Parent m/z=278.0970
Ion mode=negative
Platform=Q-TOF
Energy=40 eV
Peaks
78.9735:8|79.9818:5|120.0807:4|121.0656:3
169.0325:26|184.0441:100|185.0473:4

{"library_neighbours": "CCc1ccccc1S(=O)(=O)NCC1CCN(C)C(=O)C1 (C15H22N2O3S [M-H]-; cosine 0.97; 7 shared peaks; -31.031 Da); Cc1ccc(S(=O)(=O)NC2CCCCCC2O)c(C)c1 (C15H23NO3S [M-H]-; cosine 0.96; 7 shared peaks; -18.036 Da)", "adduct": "[M-H]-", "candidate_formulas": "C13H17N3O2S (+0.5 ppm), C21H13N (-1.9 ppm), C10H15F2N3O4 (+4.3 ppm), C15H18ClNO2 (+6.0 ppm), C14H18NO3P (+6.6 ppm); 23 CHNOPSFCl formulas within 10 ppm", "formula": "C13H17N3O2S", "fragments": "184.0441 C8H10NO2S-, 169.0325 C8H9O2S-, 79.9818 H2NO2S-, 78.9735 HNO2S-", "rdbe": "7", "smiles": "CCc1ccccc1S(=O)(=O)NCCc1cn[nH]c1"}
